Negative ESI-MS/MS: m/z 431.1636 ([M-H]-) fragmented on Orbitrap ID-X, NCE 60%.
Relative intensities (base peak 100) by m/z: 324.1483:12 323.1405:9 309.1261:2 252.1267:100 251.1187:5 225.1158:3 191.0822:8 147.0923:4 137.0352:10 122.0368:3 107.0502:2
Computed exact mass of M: 432.1719. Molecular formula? C22H28N2O5S. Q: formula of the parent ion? C22H27N2O5S-. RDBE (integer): 10. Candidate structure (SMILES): CCCOc1ccc(S(=O)(=O)Nc2ccc3c(c2)N(C(=O)COC)CCC3)cc1C.
